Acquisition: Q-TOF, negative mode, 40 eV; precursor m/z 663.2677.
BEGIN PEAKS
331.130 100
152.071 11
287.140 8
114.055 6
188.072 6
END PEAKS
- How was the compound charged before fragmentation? [2M-H]-
- Anyone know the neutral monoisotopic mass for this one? 332.1372
- Give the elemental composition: C17H20N2O5
- Note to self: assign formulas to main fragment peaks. 331.130 C17H19N2O5-; 287.140 C16H19N2O3-; 188.072 C11H10NO2-; 152.071 C8H10NO2-; 114.055 C5H8NO2-
- Annotation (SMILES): COc1ccc(N2CC(C(=O)N3CCCC3C(=O)O)CC2=O)cc1
- Assigned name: (2R)-1-[1-(4-methoxyphenyl)-5-oxopyrrolidine-3-carbonyl]pyrrolidine-2-carboxylic acid
